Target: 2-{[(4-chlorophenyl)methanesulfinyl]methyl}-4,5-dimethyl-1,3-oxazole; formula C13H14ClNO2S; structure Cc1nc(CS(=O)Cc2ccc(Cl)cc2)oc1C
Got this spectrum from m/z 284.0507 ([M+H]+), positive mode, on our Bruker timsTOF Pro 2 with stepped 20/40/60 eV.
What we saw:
(125.016, 16); (111.068, 100); (110.061, 54); (89.039, 3); (82.065, 3); (69.034, 2); (68.050, 5)
CCS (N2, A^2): 153.0
